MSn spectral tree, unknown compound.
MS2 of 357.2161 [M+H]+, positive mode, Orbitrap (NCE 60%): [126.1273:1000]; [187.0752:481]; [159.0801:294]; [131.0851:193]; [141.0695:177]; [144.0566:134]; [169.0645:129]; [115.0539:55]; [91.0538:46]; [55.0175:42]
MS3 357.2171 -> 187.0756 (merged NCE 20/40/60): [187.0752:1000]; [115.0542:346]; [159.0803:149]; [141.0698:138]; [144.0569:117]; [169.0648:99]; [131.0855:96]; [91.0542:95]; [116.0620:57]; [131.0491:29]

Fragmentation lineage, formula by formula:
C21H29N2O3+ -(C9H18N2O)-> C12H11O2+
{"formula": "C21H28N2O3", "smiles": "CC1(C)CCC(NC(=O)C2CC23CCOc2ccccc23)(C(N)=O)CC1"}
